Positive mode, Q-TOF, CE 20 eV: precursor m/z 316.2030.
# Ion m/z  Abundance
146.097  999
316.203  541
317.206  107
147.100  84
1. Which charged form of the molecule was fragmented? [M+H]+
2. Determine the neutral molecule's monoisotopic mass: 315.1947
3. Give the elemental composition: C18H25N3O2
4. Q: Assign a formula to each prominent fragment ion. 146.097 C10H12N+
5. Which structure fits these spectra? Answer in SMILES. C1CN(CC(=O)N2CCCC(NC(C)=O)C2)c2c(C)cccc21
